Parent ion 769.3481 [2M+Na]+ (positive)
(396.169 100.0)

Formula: C23H23N3O2
MS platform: Bruker timsTOF Pro 2
Energy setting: 20 eV
Collision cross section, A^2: 281.3
